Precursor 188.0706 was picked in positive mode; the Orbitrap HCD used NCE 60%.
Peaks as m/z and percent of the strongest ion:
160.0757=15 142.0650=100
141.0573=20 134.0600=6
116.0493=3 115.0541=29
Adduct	[M+H]+
Formula	C11H9NO2
Groups	carboxylic acid; benzene ring; pyridine
Smiles	O=C(O)Cc1cccc2cccnc12
Name	Quinolin-8-yl-acetic acid
